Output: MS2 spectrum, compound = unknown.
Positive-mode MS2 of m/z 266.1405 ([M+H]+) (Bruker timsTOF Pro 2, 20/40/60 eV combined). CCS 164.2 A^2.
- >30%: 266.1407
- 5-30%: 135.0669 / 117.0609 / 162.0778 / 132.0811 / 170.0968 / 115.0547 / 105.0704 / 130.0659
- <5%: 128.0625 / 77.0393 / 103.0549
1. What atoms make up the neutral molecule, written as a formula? C15H15N5
2. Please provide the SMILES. Cc1nnc2ccc(N3CCc4ccccc4C3)nn12
